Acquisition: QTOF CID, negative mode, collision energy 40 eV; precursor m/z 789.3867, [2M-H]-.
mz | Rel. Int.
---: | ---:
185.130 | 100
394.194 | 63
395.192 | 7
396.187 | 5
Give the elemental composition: C20H30ClN3O3. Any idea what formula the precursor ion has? C40H59Cl2N6O6-. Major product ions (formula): 185.130 C9H17N2O2-. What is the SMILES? CC(C)C(NC(=O)N1CCCC(N(C)CC(=O)O)CC1)c1ccccc1Cl. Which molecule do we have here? 2-[(1-{[1-(2-chlorophenyl)-2-methylpropyl]carbamoyl}azepan-4-yl)(methyl)amino]acetic acid.
